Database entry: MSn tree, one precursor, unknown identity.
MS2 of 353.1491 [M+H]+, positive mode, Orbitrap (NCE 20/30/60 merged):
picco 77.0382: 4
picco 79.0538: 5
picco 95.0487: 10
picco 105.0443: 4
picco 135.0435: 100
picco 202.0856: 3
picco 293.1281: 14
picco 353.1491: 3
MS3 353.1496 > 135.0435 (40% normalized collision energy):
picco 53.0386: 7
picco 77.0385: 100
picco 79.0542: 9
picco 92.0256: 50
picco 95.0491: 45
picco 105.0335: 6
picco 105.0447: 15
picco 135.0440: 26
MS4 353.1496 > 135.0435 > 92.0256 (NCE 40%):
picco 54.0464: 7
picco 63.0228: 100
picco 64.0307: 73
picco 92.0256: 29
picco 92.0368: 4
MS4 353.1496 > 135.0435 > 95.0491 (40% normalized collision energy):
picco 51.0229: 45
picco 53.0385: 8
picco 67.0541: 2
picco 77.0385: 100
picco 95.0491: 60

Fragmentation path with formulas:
C20H21N2O4+ -(C12H14N2O2)-> C8H7O2+ -(C2H3O)-> C6H4O+
C20H21N2O4+ -(C12H14N2O2)-> C8H7O2+ -(C2O)-> C6H7O+
1. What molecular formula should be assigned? C20H20N2O4
2. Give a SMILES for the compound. COC(=O)C(Cc1c[nH]c2ccccc12)NC(=O)c1ccccc1OC
